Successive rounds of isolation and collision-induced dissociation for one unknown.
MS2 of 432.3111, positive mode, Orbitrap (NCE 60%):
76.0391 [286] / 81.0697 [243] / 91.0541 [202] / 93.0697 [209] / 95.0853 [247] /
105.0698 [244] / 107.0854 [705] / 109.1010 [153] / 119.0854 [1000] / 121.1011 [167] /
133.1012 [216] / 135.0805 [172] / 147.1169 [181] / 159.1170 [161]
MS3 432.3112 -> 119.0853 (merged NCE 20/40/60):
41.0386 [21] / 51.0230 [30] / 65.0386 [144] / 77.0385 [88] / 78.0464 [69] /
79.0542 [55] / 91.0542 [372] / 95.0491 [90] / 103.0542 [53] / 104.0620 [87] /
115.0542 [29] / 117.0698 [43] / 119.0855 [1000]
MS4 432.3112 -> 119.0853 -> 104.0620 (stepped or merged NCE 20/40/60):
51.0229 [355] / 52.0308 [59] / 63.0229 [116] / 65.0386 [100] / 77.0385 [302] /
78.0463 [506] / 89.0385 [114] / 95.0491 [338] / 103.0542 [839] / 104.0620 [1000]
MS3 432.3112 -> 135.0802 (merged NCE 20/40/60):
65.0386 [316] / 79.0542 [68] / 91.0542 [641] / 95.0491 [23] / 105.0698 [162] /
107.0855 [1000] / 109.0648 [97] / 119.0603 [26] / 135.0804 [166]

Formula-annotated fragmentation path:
C26H42NO4+ -(C17H31NO4)-> C9H11+ -(CH3)-> C8H8+
C26H42NO4+ -(C17H31NO3)-> C9H11O+
- In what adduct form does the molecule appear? [M+H-H2O]+
- Which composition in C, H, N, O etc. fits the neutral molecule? C26H43NO5
- Predicted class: Lipids and lipid-like molecules > Steroids and steroid derivatives > Bile acids, alcohols and derivatives
- Metabolite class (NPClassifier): Terpenoids / Steroids / Cholane steroids
- Candidate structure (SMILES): CC(CCC(=O)NCC(=O)O)C1CCC2C3C(O)CC4CC(O)CCC4(C)C3CCC12C
